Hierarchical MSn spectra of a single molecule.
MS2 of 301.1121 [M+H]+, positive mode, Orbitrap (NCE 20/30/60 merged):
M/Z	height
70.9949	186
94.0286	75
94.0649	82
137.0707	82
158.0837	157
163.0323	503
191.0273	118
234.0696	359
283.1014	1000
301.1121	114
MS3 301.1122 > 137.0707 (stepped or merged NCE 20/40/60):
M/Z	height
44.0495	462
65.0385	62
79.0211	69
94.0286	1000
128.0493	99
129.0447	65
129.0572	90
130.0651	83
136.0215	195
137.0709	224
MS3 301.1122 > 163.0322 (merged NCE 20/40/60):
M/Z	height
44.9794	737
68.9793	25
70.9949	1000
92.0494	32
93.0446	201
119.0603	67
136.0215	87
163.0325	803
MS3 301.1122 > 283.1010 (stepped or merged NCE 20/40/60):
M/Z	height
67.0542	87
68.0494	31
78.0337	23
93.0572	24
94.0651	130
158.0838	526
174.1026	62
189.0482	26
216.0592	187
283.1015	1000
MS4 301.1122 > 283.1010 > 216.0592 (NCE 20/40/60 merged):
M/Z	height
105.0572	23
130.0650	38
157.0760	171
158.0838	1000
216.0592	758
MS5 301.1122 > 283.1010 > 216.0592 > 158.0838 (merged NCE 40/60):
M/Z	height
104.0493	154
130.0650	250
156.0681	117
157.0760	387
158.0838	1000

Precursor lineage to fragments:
C15H17N4OS+ -(C8H8N2S)-> C7H9N2O+
C15H17N4OS+ -(C7H10N2O)-> C8H7N2S+
C15H17N4OS+ -(H2O)-> C15H15N4S+ -(C4H5N)-> C11H10N3S+
{"formula": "C15H16N4OS", "smiles": "O=C(Cc1csc(-n2cccc2)n1)NCCn1cccc1"}
